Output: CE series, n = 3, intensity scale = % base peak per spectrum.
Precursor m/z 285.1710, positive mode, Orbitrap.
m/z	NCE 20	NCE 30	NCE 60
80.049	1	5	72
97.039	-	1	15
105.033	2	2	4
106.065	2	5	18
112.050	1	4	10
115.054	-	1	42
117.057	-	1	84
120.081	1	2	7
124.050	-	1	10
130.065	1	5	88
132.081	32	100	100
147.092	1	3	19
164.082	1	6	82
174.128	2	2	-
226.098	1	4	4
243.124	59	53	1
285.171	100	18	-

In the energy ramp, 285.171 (C16H21N4O+) starts as the base peak and 132.081 (C9H10N+) ends as it.
1. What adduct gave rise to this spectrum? [M+H]+
2. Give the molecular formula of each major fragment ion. 243.124 C13H15N4O+, 164.082 C8H10N3O+, 147.092 C9H11N2+, 132.081 C9H10N+, 130.065 C9H8N+, 124.050 C5H6N3O+, 117.057 C8H7N+, 115.054 C9H7+
3. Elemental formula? C16H20N4O
4. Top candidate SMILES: n1ccnc(N2CCCC2c2cccnc2)c1OC(C)C
